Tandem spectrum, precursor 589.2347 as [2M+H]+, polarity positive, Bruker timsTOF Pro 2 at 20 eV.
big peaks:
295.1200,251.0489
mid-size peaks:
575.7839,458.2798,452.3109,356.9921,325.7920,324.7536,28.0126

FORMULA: C13H18N4O2S
